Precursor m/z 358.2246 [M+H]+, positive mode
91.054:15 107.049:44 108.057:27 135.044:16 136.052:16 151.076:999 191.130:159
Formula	C19H27N5O2
Fragments	191.130 C10H15N4+, 151.076 C9H11O2+, 107.049 C7H7O+
Smiles	N1(c2cc(NC)ncn2)CCCC1CNCc1ccc(OC)c(OC)c1
Name	6-[2-({[(3,4-dimethoxyphenyl)methyl]amino}methyl)pyrrolidin-1-yl]-N-methylpyrimidin-4-amine
Instrument	Bruker timsTOF Pro 2
Collision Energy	40 eV
Ccs	187.2
